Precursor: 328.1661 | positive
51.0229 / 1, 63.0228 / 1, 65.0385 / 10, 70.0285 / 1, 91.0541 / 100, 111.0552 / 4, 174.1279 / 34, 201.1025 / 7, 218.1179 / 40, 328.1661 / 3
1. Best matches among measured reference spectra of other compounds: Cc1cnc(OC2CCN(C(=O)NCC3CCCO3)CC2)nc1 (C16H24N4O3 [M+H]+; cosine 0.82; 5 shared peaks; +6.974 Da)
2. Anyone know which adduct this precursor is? [M+H]+
3. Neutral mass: 327.1583
4. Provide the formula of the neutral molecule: C18H21N3O3
5. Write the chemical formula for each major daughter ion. 218.1179 C13H16NO2+; 174.1279 C12H16N+; 111.0552 C5H7N2O+; 91.0541 C7H7+; 65.0385 C5H5+
6. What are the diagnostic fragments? 91.0541 = benzyl/tropylium
7. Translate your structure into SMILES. Cc1nccc(OC2CCCN(C(=O)OCc3ccccc3)C2)n1
8. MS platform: Orbitrap ID-X, MSn scans merged into one pseudo-MS2
9. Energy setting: stepped or merged NCE 15/20/40/60
